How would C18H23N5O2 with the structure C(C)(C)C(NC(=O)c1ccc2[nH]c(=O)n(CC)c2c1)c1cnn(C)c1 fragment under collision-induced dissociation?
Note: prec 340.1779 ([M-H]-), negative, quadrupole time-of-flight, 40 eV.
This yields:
132.033,96 133.041,120[C7H5N2O-] 160.065,999 188.059,128 296.116,101[C15H14N5O2-] 311.140,72[C16H17N5O2-] 312.147,242[C16H18N5O2-] 340.179,319[C18H22N5O2-]
